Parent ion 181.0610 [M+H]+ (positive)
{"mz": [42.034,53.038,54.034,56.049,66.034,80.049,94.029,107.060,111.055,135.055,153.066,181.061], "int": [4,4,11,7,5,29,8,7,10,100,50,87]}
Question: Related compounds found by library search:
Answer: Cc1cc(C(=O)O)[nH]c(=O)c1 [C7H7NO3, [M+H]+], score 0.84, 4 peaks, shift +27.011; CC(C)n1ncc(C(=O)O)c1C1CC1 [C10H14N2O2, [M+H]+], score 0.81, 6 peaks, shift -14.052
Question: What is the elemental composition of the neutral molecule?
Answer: C8H8N2O3
Question: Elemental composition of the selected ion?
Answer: C8H9N2O3+
Question: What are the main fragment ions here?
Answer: 153.066 C7H9N2O2+, 135.055 C7H7N2O+, 111.055 C5H7N2O+, 94.029 C5H4NO+, 80.049 C5H6N+
Question: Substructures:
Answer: carboxylic acid, amide, pyridine
Question: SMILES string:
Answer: CC(=O)Nc1ccc(C(=O)O)nc1
Question: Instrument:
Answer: Orbitrap ID-X
Question: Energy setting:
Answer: stepped or merged NCE 20/30/60
